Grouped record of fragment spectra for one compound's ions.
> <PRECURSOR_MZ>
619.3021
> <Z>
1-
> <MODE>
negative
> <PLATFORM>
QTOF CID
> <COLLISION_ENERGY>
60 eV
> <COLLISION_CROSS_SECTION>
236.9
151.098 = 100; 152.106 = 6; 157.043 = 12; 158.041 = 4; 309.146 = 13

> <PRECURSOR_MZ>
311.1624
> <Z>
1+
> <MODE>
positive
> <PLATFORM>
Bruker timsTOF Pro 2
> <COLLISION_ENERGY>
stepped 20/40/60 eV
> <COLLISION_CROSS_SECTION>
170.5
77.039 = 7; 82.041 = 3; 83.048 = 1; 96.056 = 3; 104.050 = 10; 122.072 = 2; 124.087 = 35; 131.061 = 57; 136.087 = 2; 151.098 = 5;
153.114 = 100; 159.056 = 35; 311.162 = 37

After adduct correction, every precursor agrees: 310.1547 from 619.3021 as [2M-H]-; 310.1551 from 311.1624 as [M+H]+.
1. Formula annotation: C16H18N6O
2. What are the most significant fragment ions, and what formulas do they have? from the [2M-H]- precursor, 309.146 C16H17N6O-; 151.098 C7H11N4-
3. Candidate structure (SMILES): n1[nH]c2ccccc2c1CC(=O)N1CCCC(c2nnc[nH]2)C1
